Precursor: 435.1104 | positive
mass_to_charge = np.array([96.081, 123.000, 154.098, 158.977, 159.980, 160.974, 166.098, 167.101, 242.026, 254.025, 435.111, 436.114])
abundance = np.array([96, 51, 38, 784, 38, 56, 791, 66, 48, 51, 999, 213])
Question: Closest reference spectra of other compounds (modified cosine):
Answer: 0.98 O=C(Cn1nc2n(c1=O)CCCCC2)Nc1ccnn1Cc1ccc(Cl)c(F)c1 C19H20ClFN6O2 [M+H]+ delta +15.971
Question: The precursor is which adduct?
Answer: [M+H]+
Question: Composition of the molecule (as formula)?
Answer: C19H20Cl2N6O2
Question: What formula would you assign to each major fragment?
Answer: 254.025 C11H10Cl2N3+; 242.026 C10H10Cl2N3+; 166.098 C8H12N3O+; 158.977 C7H5Cl2+; 154.098 C7H12N3O+; 123.000 C7H4Cl+
Question: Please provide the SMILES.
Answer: O=C(Cn1nc2n(c1=O)CCCCC2)Nc1ccnn1Cc1cccc(Cl)c1Cl
Question: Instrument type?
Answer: Bruker timsTOF Pro 2
Question: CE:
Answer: stepped 20/40/60 eV
Question: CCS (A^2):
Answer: 200.7
